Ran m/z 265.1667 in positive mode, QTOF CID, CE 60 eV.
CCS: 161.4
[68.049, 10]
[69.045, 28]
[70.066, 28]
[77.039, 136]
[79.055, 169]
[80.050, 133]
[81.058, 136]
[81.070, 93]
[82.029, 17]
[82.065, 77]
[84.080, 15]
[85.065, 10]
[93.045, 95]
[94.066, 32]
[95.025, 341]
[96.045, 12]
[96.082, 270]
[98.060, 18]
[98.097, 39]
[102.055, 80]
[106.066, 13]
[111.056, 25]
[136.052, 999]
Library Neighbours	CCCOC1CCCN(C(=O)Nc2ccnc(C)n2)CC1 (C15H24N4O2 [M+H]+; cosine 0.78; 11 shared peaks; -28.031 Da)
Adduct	[M+H]+
Formula	C13H20N4O2
Groups	methoxy, urea, piperidine, pyrimidine
Smiles	COCC1CCCN(C(=O)Nc2ccnc(C)n2)C1
